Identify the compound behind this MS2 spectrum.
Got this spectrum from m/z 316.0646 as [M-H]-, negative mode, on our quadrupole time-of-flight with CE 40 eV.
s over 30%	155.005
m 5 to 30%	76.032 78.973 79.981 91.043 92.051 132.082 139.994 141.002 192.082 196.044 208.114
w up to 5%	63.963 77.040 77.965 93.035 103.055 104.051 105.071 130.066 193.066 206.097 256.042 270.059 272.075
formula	C16H15NO4S
smiles	c1cc(S(=O)(=O)NCC2Cc3ccccc32)ccc1C(=O)O
